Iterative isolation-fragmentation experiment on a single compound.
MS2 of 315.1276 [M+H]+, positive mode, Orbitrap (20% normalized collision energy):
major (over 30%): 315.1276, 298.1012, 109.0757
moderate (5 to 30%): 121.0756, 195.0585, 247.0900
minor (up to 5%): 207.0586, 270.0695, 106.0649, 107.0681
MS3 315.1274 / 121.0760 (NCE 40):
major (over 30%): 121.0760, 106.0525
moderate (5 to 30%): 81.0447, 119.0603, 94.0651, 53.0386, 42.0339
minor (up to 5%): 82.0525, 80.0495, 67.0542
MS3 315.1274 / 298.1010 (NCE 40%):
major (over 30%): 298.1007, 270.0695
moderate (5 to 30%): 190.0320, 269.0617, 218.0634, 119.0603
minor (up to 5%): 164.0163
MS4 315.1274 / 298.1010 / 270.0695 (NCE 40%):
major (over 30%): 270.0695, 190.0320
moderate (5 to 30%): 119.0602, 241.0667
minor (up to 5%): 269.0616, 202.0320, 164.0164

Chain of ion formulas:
C16H19N4OS+, minus C9H10N2OS gives C7H9N2+
C16H19N4OS+, minus H3N gives C16H16N3OS+, minus C2H4 gives C14H12N3OS+
- Elemental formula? C16H18N4OS
- What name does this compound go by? 6-ethoxy-2-{3-[(1H-imidazol-1-yl)methyl]azetidin-1-yl}-1,3-benzothiazole
- Proposed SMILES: CCOc1ccc2nc(N3CC(Cn4ccnc4)C3)sc2c1
